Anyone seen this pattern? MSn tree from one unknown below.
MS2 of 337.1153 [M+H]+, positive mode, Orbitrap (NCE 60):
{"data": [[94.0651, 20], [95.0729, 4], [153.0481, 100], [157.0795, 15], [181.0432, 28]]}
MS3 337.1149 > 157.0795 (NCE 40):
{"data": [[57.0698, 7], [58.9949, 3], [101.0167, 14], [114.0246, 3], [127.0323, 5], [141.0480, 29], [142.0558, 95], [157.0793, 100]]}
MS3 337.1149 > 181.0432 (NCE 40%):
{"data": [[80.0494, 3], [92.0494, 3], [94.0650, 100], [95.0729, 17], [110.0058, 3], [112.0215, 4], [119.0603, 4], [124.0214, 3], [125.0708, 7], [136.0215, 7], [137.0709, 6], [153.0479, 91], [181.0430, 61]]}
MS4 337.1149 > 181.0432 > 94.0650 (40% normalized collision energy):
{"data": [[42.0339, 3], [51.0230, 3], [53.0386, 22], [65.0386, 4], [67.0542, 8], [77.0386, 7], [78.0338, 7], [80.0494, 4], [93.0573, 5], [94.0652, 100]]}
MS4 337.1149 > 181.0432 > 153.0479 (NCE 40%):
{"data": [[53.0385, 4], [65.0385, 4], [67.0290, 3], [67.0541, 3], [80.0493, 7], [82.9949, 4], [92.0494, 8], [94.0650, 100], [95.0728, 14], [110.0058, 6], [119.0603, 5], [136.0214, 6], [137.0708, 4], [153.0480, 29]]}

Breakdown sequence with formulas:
C15H21N4OS2+ -(C8H8N2OS)-> C7H13N2S+
C15H21N4OS2+ -(C7H12N2S)-> C8H9N2OS+ -(CO)-> C7H9N2S+
1. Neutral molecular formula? C15H20N4OS2
2. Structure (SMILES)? Cc1cc(C)nc(SCC(=O)Nc2nc(C(C)(C)C)cs2)n1
